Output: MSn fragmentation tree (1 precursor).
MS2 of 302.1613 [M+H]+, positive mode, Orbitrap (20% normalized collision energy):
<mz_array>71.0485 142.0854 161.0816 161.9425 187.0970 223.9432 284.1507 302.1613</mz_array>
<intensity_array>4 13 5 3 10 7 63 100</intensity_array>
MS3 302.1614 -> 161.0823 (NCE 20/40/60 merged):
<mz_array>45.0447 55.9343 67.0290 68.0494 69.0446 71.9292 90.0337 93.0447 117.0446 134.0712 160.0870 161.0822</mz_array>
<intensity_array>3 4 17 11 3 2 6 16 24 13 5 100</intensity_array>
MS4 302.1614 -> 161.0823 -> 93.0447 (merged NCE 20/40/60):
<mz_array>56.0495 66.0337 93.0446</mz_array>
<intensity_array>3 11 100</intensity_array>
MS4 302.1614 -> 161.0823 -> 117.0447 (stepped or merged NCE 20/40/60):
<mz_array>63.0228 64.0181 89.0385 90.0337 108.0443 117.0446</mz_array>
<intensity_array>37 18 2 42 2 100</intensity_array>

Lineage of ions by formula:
C15H20N5O2+ -(C7H11NO2)-> C8H9N4+ -(C3H4N2)-> C5H5N2+
C15H20N5O2+ -(C7H11NO2)-> C8H9N4+ -(CH4N2)-> C7H5N2+
Molecular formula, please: C15H19N5O2. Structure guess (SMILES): O=C(NCCNc1cc(-n2cccc2)ncn1)C1CCCO1.
